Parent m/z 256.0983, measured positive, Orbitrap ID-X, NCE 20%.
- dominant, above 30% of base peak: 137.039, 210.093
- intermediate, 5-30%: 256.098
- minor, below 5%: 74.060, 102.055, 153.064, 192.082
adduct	[M+H]+
neutral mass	255.0907
formula	C12H14FNO4
fragments	210.093 C11H13FNO2+, 137.039 C8H6FO+, 74.060 C3H8NO+
neutral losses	CH2O2 (formic acid (or H2O + CO)) to 210.093
smiles	C(=O)(NCC(C)(O)C(=O)O)c1cc(C)ccc1F
